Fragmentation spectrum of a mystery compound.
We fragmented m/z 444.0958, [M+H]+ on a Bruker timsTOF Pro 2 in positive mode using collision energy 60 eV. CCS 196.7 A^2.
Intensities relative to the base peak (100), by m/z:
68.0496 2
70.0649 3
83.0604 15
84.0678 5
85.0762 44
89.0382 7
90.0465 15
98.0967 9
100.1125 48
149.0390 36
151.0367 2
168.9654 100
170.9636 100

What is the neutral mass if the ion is [M+H]+? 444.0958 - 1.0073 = 443.0885 Da.
Allowing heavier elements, C18H26BrN3O3S fits at +1.6 ppm (RDBE 7).
Which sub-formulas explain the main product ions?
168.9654 C7H6Br+, loss of C11H21N3O3S
100.1125 C6H14N+, loss of C12H13BrN2O3S
98.0967 C6H12N+, loss of C12H15BrN2O3S
90.0465 C7H6+, loss of C11H21BrN3O3S
89.0382 C7H5+, loss of C11H22BrN3O3S
85.0762 C4H9N2+, loss of C14H18BrNO3S
84.0678 C4H8N2+, loss of C14H19BrNO3S
83.0604 C4H7N2+, loss of C14H20BrNO3S
70.0649 C4H8N+, loss of C14H19BrN2O3S
Fragment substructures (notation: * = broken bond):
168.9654 *Cc1ccc(Br)cc1
100.1125 *N1CCCCCC1
98.0967 *N1CCCCCC1
90.0465 *Cc1ccc(*)cc1
Record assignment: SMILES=O=C(Cc1ccc(Br)cc1)N1CCN(S(=O)(=O)N2CCCCCC2)CC1; formula=C18H26BrN3O3S
